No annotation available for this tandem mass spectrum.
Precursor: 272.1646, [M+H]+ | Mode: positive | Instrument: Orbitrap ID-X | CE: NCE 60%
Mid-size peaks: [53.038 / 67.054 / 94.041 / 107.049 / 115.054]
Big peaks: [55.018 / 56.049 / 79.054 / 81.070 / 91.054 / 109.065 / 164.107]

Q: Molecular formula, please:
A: C17H21NO2
Q: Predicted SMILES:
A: O(C)c1ccc(C2(NC(=O)C3CC3C3CC3)CC2)cc1
